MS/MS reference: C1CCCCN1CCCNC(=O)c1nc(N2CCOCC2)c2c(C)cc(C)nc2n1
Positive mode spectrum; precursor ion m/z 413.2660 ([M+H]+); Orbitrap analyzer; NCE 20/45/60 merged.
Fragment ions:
Large (over 30%)	300.1455 [C15H18N5O2+] 328.1767 [C17H22N5O2+] 413.2658 [C22H33N6O2+]
Medium (5 to 30%)	98.0961 [C6H12N+] 124.1117 [C8H14N+] 243.1239 [C13H15N4O+] 245.1394 [C13H17N4O+] 261.1345
